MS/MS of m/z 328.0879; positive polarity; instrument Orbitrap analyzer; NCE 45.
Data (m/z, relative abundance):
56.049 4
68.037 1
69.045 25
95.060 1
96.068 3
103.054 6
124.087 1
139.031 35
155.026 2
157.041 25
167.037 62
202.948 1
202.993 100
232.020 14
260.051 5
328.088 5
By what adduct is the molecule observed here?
[M+H]+
Molecular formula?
C14H18ClN3O2S
Canonical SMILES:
Cc1cc(S(=O)(=O)NCCCn2ccnc2)c(C)cc1Cl
